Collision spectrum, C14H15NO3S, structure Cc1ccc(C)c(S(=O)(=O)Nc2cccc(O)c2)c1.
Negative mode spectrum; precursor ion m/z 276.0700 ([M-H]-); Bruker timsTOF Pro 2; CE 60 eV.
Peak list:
strong (>30%): 107.0381 [C6H5NO-] 108.0452 [C6H6NO-] 123.0273 [C7H7S-]
medium (5-30%): 63.9616 [O2S-] 121.0658 135.0442 143.0743 144.0814 151.0206
weak (<5%): 92.0146 105.0702 [C8H9-] 124.0006 [C6H4OS-]
CCS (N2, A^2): 161.8
